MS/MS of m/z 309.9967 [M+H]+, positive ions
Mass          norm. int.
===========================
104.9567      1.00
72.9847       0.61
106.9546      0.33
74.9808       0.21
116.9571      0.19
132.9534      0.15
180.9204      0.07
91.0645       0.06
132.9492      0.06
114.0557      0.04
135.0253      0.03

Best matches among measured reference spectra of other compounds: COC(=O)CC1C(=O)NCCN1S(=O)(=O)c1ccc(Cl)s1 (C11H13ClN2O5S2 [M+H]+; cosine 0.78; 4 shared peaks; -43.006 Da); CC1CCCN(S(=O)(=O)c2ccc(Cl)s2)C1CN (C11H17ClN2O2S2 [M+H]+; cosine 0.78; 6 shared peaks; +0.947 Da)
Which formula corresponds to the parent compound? C10H12ClNO4S2
Elemental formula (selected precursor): C10H13ClNO4S2+
Tentative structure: O=C(O)CN(CC1CC1)S(=O)(=O)c1ccc(Cl)s1
Instrument: Bruker timsTOF Pro 2
Energy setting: 60 eV
CCS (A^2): 162.0
